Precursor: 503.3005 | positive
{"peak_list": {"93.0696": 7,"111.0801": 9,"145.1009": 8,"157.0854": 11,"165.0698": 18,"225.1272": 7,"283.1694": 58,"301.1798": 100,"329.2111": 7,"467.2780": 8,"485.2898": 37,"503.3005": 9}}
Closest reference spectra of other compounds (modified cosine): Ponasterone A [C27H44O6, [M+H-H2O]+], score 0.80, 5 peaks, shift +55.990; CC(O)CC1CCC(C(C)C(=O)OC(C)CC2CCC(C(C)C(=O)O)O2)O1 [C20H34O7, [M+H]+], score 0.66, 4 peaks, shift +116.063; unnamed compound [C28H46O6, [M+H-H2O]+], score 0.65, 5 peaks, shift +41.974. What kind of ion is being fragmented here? [M+H-H2O]+. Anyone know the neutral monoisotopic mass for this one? 520.3036. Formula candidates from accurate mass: C29H44O8 (+0.3 ppm), C28H48ClF2O2P (-2.0 ppm), C23H37F5N8 (-4.5 ppm); 84 CHNOPSFCl formulas within 5 ppm. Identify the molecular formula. C29H44O8. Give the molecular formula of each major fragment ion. 485.2898 C29H41O6+; 301.1798 C19H25O3+; 283.1694 C19H23O2+; 165.0698 C13H9+; 157.0854 C8H13O3+. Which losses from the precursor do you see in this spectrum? H2O (water) to 485.2898. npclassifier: Terpenoids / Steroids. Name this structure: Cyasterone. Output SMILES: CC1OC(=O)C(C)C1CC(O)C(C)(O)C1CCC2(O)C3=CC(=O)C4CC(O)C(O)CC4(C)C3CCC12C. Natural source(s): Ajuga reptans, Ajuga turkestanica, Cyathula officinalis, among others. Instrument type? Orbitrap ID-X, MSn scans merged into one pseudo-MS2. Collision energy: merged NCE 20/30/40/60.
